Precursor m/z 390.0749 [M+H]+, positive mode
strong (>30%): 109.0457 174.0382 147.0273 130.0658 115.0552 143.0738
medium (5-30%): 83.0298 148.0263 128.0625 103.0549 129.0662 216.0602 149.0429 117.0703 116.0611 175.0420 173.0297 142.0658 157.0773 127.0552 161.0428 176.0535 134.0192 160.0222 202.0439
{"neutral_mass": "389.0668", "candidate_formulas": "C19H20NO2PS2 (+0.8 ppm), C18H16FN3O2S2 (+2.1 ppm), C10H20F4NO6PS (-2.3 ppm), C14H16FN3O7S (-4.3 ppm), C9H13F6N3O7 (+4.8 ppm); 177 CHNOPSFCl formulas within 10 ppm", "formula": "C18H16FN3O2S2", "fragments": "173.0297 C10H7NS+; 160.0222 C6H7FNOS+; 147.0273 C6H8FOS+; 117.0703 C9H9+; 109.0457 C7H6F+", "diagnostic_ions": "109.0457 = fluorobenzyl", "smiles": "Cc1cc(S(=O)(=O)Nc2nnc(C3(c4ccccc4)CC3)s2)ccc1F", "name": "4-fluoro-3-methyl-N-[5-(1-phenylcyclopropyl)-1,3,4-thiadiazol-2-yl]benzene-1-sulfonamide", "instrument": "Bruker timsTOF Pro 2", "collision_energy": "60 eV", "ccs": "191.6"}
